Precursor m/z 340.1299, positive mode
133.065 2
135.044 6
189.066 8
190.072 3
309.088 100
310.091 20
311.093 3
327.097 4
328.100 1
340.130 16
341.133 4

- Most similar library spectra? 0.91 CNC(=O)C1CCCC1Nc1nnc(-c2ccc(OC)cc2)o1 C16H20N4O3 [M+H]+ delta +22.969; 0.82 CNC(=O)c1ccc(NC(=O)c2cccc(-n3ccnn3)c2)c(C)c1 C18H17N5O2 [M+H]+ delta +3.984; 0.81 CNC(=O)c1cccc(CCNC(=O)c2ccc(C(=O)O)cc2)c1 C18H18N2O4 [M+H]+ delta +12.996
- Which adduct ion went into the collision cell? [M+H]+
- Which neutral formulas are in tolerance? C18H17N3O4 (+2.1 ppm), C18H20ClF2NO (+7.3 ppm), C17H20F2NO2P (+7.8 ppm); 60 CHNOPSFCl formulas within 10 ppm
- Anyone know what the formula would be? C18H17N3O4
- Assign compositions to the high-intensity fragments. 309.088 C17H13N2O4+, 189.066 C10H9N2O2+, 135.044 C8H7O2+
- What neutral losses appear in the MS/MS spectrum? CH5N (methylamine) to 309.088
- Top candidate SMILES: c1(COc2cccc(C(=O)NC)c2)nnc(-c2ccc(OC)cc2)o1
- Instrument: Bruker timsTOF Pro 2
- Which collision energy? 20 eV
- CCS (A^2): 180.9
